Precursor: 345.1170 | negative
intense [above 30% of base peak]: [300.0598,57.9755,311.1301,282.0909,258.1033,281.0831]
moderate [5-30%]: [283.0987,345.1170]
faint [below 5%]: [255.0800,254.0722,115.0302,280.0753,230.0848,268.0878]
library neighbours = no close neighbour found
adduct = [M-H]-
formula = C20H18N4S
precursor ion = C20H17N4S-
fragments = 300.0598 C18H10N3S-; 258.1033 C17H12N3-; 57.9755 CNS-
groups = aniline nitrogen, benzene ring, pyridine, indole
smiles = CCNC(=S)Nc1ccc(-c2nccc3c2[nH]c2ccccc23)cc1
instrument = Orbitrap ID-X, MSn scans merged into one pseudo-MS2
collision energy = stepped or merged NCE 15/20/40/60
